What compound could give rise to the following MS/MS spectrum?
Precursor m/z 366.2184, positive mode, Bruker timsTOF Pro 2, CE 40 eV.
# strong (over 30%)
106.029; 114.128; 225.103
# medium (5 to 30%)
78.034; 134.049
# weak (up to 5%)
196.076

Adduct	[M+H]+
Formula	C22H27N3O2
Groups	amide; benzene ring; pyridine; long alkyl chain
Smiles	O=C(NC(Cc1ccccc1)C(=O)N1CCCCCCC1)c1cccnc1
